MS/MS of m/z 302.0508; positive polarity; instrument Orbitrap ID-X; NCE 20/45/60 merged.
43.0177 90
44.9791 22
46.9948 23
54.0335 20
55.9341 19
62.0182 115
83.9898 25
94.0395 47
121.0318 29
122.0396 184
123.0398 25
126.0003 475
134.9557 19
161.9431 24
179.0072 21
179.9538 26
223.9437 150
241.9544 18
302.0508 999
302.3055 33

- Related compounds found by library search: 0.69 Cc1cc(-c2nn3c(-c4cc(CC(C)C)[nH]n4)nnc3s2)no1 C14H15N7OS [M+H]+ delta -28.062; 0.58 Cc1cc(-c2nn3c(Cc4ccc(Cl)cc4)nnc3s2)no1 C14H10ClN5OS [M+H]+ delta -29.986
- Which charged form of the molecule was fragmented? [M+H]+
- What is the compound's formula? C13H8FN5OS
- What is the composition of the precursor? C13H9FN5OS+
- Which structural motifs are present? benzene ring, aryl fluoride
- Annotation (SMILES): Cc1cc(-c2nn3c(-c4cccc(F)c4)nnc3s2)no1
